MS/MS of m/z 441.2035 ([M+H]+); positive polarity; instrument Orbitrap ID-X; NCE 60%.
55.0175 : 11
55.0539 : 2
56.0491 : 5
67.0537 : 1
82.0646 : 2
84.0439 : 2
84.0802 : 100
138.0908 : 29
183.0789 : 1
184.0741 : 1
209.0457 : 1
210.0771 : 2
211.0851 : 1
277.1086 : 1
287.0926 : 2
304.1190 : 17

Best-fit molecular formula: C25H24N6O2
Identify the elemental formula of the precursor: C25H25N6O2+
Informative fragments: 84.0802 = tetrahydropyridinium (piperidine type)
So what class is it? Benzenoids > Benzene and substituted derivatives > Diphenylethers
Which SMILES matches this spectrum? C=CC(=O)N1CCCC(n2nc(-c3ccc(Oc4ccccc4)cc3)c3c(N)ncnc32)C1
Proposed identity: Ibrutinib
